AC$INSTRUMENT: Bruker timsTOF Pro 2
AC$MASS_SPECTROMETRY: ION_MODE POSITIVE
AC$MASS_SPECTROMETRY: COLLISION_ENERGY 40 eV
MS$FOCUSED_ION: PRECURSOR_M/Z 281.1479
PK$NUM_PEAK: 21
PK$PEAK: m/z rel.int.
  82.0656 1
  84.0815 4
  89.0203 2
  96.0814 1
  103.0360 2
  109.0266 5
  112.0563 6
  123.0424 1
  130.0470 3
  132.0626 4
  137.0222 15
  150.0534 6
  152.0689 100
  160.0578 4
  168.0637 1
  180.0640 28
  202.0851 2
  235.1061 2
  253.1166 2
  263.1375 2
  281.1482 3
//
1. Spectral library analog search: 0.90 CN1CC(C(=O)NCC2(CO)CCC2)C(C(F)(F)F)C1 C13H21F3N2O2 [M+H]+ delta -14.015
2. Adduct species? [M+H]+
3. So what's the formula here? C12H19F3N2O2
4. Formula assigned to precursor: C12H20F3N2O2+
5. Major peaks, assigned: 180.0640 C7H9F3NO+, 152.0689 C6H9F3N+, 150.0534 C6H7F3N+, 137.0222 C5H4F3O+, 132.0626 C6H8F2N+, 109.0266 C4H4F3+, 84.0815 C5H10N+
6. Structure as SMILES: CN1CC(C(=O)NCC2(O)CCC2)C(C(F)(F)F)C1
